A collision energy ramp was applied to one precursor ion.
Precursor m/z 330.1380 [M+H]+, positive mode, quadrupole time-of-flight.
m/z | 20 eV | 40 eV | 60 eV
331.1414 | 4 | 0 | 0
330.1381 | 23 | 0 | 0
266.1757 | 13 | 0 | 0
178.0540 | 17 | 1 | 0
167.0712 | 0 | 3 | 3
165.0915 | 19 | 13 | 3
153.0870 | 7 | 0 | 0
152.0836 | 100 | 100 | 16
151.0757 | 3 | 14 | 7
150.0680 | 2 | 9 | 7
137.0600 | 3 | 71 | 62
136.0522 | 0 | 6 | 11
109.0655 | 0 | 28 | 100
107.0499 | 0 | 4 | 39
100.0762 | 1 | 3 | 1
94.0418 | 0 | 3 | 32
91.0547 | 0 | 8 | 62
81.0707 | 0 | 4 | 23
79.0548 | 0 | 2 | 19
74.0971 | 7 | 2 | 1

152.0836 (C9H12O2+) rules the low-energy spectrum, and 109.0655 (C7H9O+) rules the high-energy one.
Question: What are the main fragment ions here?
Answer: 178.0540 C6H12NO3S+; 152.0836 C9H12O2+; 151.0757 C9H11O2+; 137.0600 C8H9O2+; 136.0522 C8H8O2+; 109.0655 C7H9O+; 107.0499 C7H7O+; 91.0547 C7H7+
Question: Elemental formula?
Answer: C15H23NO5S
Question: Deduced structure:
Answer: c1(OC)cc(S(=O)(=O)CC(=O)N(CC)CC)c(C)cc1OC
